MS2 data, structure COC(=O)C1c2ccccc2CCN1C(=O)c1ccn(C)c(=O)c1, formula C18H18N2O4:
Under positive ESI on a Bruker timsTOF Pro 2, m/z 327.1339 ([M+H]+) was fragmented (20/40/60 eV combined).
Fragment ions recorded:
- DOMINANT, 30-100%: 80.0494,136.0398,267.1134,327.1342
- INTERMEDIATE, 5-30%: 78.0338,108.0446,109.0523,132.0812
- MINOR, 0-5%: 67.0180,105.0700,130.0656
